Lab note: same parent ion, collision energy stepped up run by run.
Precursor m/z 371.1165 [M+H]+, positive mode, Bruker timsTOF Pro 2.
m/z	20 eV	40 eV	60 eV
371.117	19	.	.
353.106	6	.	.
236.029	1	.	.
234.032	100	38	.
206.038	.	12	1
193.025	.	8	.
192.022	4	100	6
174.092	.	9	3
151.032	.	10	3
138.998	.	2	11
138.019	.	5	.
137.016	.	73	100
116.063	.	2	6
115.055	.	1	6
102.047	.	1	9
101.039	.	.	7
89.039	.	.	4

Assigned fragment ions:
234.032 C12H9ClNO2+, 206.038 C11H9ClNO+, 192.022 C10H7ClNO+
Candidate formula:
C20H19ClN2O3
Which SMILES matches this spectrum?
COCc1ccc(NC(=O)CCc2ncc(-c3ccccc3Cl)o2)cc1
Identity:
3-[5-(2-chlorophenyl)-1,3-oxazol-2-yl]-N-[4-(methoxymethyl)phenyl]propanamide
